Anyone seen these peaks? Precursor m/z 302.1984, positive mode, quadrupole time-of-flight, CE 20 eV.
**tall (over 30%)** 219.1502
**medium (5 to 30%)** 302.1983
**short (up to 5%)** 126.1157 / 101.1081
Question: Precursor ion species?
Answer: [M+H]+
Question: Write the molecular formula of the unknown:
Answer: C16H23N5O
Question: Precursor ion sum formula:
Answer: C16H24N5O+
Question: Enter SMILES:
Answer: C1CN(Cc2nncn2C)CCN1CCOc1ccccc1
